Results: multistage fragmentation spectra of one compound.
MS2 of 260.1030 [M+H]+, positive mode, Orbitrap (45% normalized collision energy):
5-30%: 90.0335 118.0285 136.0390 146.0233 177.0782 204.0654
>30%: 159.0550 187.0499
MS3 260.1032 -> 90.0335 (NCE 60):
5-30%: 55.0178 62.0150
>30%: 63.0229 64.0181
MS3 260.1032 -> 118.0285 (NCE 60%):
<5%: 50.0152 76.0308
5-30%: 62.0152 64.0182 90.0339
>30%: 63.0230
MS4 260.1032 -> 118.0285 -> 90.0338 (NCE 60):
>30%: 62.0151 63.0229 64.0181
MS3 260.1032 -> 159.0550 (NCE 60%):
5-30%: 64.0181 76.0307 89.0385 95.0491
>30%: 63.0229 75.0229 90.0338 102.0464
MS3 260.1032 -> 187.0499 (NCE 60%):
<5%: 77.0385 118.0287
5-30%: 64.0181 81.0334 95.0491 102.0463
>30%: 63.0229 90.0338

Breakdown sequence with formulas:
C13H14N3O3+ -(C7H10N2O3)-> C6H4N+
C13H14N3O3+ -(C6H10N2O2)-> C7H4NO+ -(CO)-> C6H4N+
C13H14N3O3+ -(C4H7NO2)-> C9H7N2O+
C13H14N3O3+ -(C3H7NO)-> C10H7N2O2+
{"formula": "C13H13N3O3", "smiles": "Cc1nnc(-c2cccc(C(=O)N3CC(O)C3)c2)o1"}
